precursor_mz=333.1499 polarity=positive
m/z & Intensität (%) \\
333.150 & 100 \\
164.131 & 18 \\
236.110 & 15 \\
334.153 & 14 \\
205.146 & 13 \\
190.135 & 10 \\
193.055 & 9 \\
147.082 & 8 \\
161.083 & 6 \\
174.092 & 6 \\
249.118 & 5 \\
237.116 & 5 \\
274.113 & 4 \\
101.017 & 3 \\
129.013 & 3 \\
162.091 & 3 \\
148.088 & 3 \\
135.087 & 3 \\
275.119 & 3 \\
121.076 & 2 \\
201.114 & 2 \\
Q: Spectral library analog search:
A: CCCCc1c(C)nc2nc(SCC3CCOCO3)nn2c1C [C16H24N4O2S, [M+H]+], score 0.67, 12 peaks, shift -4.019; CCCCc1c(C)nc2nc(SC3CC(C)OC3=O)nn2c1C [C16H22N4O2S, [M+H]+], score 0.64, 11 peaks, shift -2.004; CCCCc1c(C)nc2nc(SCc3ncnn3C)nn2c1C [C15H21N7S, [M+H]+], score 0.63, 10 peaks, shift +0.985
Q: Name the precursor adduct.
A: [M+H]+
Q: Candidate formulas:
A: C15H20N6OS (+2.1 ppm), C11H25FN2O6S (+2.7 ppm), C16H22F2O5 (-2.7 ppm), C14H21F5O3 (+4.6 ppm), C10H20F4N6S (+6.0 ppm); 53 CHNOPSFCl formulas within 10 ppm
Q: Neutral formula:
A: C15H20N6OS
Q: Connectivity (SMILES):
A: CCCCc1c(C)nc2nc(SCc3nnc(C)o3)nn2c1C
Q: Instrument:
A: Bruker timsTOF Pro 2
Q: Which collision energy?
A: 20/40/60 eV combined
Q: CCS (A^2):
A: 182.2
